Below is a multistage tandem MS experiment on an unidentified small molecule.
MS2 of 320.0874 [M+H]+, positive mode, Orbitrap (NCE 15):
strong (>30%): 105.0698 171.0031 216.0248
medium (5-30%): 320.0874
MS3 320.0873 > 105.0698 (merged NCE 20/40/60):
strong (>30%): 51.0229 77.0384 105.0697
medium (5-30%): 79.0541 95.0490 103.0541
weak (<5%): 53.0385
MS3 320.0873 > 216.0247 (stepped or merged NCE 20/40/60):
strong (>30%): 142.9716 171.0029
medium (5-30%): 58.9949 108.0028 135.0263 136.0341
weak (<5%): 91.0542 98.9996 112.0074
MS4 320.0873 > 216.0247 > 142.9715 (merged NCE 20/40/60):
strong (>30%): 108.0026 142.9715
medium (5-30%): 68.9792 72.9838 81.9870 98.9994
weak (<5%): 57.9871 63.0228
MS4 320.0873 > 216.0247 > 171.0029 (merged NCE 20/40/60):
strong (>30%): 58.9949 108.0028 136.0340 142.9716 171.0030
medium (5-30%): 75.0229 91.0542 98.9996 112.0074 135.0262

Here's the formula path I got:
C17H19ClNOS+ -(C9H10ClNOS)-> C8H9+
C17H19ClNOS+ -(C8H8)-> C9H11ClNOS+ -(C3H7NO)-> C6H4ClS+
C17H19ClNOS+ -(C8H8)-> C9H11ClNOS+ -(CH3NO)-> C8H8ClS+
formula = C17H18ClNOS
smiles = CC(Sc1ccc(Cl)cc1)C(=O)NC(C)c1ccccc1
